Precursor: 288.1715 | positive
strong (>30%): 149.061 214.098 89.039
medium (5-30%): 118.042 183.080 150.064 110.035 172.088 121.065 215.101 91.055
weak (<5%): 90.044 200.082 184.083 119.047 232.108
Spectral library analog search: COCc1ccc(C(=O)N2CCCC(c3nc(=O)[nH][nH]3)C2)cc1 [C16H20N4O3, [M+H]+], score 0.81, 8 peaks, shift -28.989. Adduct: [M+H]+. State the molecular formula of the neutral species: C16H21N3O2. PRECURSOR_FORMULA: C16H22N3O2+. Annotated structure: c1(C(=O)Nc2ccnn2CC(C)C)ccc(COC)cc1. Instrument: Bruker timsTOF Pro 2. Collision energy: 40 eV. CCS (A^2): 174.6.
